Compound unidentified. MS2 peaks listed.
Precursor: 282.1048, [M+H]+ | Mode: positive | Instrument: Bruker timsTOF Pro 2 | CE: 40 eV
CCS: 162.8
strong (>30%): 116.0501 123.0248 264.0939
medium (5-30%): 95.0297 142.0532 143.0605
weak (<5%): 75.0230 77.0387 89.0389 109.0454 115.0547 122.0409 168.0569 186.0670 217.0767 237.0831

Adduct [M+H]+ -> M = 282.1048 - 1.0073 = 281.0975 Da
formula_candidates=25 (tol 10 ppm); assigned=C16H12FN3O; error=+3.9 ppm; rdbe=12
Formulas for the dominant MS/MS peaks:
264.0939 C16H11FN3+, loss of water (H2O)
143.0605 C9H7N2+, loss of C7H6FNO
123.0248 C7H4FO+, loss of C9H9N3
95.0297 C6H4F+, loss of C10H9N3O
89.0389 C7H5+, loss of C9H8FN3O
Which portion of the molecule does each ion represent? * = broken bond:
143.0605 *c1ccn(-c2ccccc2)n1
123.0248 *C(=O)c1ccccc1F
95.0297 *c1ccccc1F
Structure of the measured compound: 2-fluoro-N-(1-phenyl-1H-pyrazol-3-yl)benzamide, C16H12FN3O, O=C(Nc1ccn(-c2ccccc2)n1)c1ccccc1F.
